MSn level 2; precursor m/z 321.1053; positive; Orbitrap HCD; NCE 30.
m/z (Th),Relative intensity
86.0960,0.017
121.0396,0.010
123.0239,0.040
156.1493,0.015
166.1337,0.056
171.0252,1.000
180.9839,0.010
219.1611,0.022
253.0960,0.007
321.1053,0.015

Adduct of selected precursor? [M+H]+. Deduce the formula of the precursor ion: C16H15F2N2O3+. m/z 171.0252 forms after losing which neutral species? C8H10N2O. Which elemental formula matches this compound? C16H14F2N2O3. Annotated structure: N1(C(=O)c2ccccc2OC(F)F)CC(C)Oc2ncccc21. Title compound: 1-[2-(difluoromethoxy)benzoyl]-3-methyl-1H,2H,3H-pyrido[2,3-b][1,4]oxazine.
